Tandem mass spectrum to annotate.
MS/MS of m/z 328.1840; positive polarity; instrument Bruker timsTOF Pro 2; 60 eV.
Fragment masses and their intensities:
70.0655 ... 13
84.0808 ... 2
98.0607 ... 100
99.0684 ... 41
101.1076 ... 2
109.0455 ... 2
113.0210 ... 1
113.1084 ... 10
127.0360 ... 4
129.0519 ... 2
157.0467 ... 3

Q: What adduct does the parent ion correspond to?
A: [M+H]+
Q: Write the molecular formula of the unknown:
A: C16H23F2N3O2
Q: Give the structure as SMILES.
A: CC(Oc1ccc(F)c(F)c1)C(=O)NCCN1CCN(C)CC1
